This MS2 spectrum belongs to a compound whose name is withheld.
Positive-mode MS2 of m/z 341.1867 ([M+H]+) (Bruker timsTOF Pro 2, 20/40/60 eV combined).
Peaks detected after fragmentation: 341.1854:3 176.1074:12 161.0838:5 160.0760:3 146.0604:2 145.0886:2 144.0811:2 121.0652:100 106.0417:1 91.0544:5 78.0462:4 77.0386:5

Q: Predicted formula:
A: C20H24N2O3
Q: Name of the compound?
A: 2-[(5-methoxy-2,3-dihydro-1H-inden-4-yl)amino]-N-[(4-methoxyphenyl)methyl]acetamide
Q: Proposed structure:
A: COc1ccc(CNC(=O)CNc2c(OC)ccc3c2CCC3)cc1
